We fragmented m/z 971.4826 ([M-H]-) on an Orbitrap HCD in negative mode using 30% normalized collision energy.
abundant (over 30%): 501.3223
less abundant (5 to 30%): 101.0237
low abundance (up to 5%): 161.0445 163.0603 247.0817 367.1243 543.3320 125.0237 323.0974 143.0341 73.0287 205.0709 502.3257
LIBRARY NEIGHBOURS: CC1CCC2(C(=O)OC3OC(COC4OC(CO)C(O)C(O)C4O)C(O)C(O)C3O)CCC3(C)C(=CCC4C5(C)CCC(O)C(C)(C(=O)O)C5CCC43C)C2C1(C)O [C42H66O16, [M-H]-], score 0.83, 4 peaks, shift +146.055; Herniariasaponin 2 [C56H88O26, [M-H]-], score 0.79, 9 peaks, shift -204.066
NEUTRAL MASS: 972.4930
FORMULA: C48H76O20
FRAGMENTS: 501.3223 C30H45O6-, 161.0445 C6H9O5-, 101.0237 C4H5O3-
RDBE: 11
CLASS: Lipids and lipid-like molecules / Steroids and steroid derivatives
SMILES: C=C(C)C1CCC2(C(=O)OC3OC(COC4OC(CO)C(OC5OC(C)C(O)C(O)C5O)C(O)C4O)C(O)C(O)C3O)CCC3(C)C(CC(O)C4C5(C)C(CC(=O)O)OC(C)(C)C5CCC43C)C12
NAME: Isochiisanoside
MAIN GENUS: Eleutherococcus
